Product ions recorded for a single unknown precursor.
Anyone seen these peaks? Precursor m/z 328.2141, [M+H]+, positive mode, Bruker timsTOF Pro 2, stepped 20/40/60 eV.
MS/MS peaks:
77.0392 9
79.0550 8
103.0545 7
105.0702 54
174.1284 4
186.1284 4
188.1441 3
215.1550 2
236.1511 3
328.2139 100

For [M+H]+ the neutral molecule weighs 328.2141 - 1.0073 = 327.2068.
Accurate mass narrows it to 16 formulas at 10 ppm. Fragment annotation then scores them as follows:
C15H26FN5O2 -0.7 ppm, 85%
C16H30N3O2P -2.3 ppm, 90%
C18H25N5O +2.8 ppm, 92%
C18H33NS2 +4.2 ppm, 69%
C15H29N5OS -7.5 ppm, 85%
Tie-break: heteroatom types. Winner C18H25N5O (+2.8 ppm, RDBE 9); runner-up C16H30N3O2P needs more element kinds.
Fragment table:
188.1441 C13H18N+, loss of C5H8N4O
186.1284 C13H16N+, loss of C5H10N4O
174.1284 C12H16N+, loss of C6H10N4O
105.0702 C8H9+, loss of C10H17N5O
103.0545 C8H7+, loss of C10H19N5O
79.0550 C6H7+, loss of C12H19N5O
77.0392 C6H5+, loss of C12H21N5O; phenyl
Which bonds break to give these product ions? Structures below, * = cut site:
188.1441 *CC1CCN(CCc2ccccc2)C1
186.1284 *CC1CCN(CCc2ccccc2)C1
174.1284 *C1CCN(CCc2ccccc2)C1
105.0702 *CCc1ccccc1
Hence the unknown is CC(C(=O)NCC1CCN(CCc2ccccc2)C1)n1cncn1, corresponding to C18H25N5O.
